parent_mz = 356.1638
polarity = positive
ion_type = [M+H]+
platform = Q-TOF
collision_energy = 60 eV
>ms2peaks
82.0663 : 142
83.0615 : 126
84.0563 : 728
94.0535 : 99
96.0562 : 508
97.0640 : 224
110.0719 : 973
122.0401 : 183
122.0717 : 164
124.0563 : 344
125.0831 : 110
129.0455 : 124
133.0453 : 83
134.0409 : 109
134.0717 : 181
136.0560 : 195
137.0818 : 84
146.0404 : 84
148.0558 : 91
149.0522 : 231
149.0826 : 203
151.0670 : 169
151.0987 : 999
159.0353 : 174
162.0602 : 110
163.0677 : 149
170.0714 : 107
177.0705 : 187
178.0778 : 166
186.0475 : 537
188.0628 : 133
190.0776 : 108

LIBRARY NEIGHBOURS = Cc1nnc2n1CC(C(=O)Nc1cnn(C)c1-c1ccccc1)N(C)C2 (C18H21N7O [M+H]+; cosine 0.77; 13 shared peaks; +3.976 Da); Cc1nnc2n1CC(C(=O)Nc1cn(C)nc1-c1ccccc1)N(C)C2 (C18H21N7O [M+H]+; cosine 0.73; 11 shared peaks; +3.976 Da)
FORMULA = C17H18FN7O
PRECURSOR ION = C17H19FN7O+
NAME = N-[3-(2-fluorophenyl)-1H-pyrazol-4-yl]-3,7-dimethyl-5H,6H,7H,8H-[1,2,4]triazolo[4,3-a]pyrazine-6-carboxamide
SMILES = [nH]1cc(NC(=O)C2Cn3c(C)nnc3CN2C)c(-c2ccccc2F)n1
